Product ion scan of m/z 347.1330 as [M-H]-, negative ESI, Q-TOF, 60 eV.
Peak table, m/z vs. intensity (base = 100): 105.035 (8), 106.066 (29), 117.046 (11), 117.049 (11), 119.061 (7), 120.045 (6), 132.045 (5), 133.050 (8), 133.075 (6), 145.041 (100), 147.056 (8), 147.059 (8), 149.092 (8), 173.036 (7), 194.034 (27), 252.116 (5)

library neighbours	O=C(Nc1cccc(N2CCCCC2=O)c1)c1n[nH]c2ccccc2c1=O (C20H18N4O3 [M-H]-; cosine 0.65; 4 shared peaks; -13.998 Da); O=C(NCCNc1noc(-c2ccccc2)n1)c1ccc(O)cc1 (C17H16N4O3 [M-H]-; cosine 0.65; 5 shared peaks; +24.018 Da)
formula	C17H18F2N4O2
smiles	CC(C)Cn1ncc(C(=O)Nc2cccc3c2C(=O)NC3)c1C(F)F
